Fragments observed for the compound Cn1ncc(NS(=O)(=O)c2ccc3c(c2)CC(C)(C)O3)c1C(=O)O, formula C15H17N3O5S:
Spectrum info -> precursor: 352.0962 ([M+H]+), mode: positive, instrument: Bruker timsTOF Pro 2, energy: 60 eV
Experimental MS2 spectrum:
strong (>30%): 91.0550 96.0564 97.0113 117.0706 195.0481
medium (5-30%): 107.0500 119.0859 131.0499 132.0574 133.0650 146.0729 147.0806
CCS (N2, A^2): 189.7
